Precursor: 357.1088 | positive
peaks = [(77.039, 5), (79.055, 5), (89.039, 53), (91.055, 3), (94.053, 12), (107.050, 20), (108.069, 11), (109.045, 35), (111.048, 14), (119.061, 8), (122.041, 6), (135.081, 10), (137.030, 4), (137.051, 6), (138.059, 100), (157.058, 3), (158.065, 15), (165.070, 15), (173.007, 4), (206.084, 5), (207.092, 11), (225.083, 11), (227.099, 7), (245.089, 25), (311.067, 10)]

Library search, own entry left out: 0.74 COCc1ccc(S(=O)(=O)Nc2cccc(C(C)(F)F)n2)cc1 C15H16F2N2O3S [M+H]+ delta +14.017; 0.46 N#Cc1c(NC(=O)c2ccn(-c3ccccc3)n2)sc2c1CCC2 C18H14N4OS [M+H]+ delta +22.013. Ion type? [M+H]+. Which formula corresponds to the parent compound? C16H18F2N2O3S. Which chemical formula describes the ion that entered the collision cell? C16H19F2N2O3S+. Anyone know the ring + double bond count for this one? 8. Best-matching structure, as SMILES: CCOCc1cccc(S(=O)(=O)Nc2cccc(C(C)(F)F)n2)c1. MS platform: Bruker timsTOF Pro 2. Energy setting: 40 eV. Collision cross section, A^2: 178.6.
